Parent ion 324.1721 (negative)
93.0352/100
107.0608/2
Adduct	[M-H]-
Formula	C19H23N3O2
Precursor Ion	C19H22N3O2-
Smiles	C1CC(Oc2ccccc2)CCC1NC(=O)c1cc(C2CC2)[nH]n1
Name	5-cyclopropyl-N-[(1r,4r)-4-phenoxycyclohexyl]-1H-pyrazole-3-carboxamide
Instrument	Bruker timsTOF Pro 2
Collision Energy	60 eV
Ccs	196.9
